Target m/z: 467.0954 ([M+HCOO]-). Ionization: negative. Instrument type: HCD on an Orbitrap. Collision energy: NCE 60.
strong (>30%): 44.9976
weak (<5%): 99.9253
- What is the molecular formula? C19H22N2O5S2
- The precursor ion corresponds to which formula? C20H23N2O7S2-
- Interpreted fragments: 44.9976 CHO2-
- rdbe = 10
- Moieties: ester; amide; methoxy; sulfonamide; benzene ring; piperidine; thiophene
- Putative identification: methyl 3-[(4-carbamoylpiperidin-1-yl)sulfonyl]-4-(4-methylphenyl)thiophene-2-carboxylate
- Proposed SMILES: COC(=O)c1scc(-c2ccc(C)cc2)c1S(=O)(=O)N1CCC(C(N)=O)CC1
